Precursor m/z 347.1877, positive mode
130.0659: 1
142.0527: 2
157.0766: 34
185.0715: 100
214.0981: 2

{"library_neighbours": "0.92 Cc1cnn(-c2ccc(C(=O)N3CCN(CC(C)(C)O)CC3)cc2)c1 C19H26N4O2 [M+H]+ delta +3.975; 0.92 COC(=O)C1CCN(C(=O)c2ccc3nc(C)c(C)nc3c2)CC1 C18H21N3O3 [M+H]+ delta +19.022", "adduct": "[M+H]+", "formula": "C21H22N4O", "fragments": "185.0715 C11H9N2O+, 157.0766 C10H9N2+", "smiles": "c1cc(C(=O)N2CCC(Nc3ccccc3)C2)cc2nc(C)c(C)nc12", "instrument": "Bruker timsTOF Pro 2", "collision_energy": "40 eV", "ccs": "178.1"}
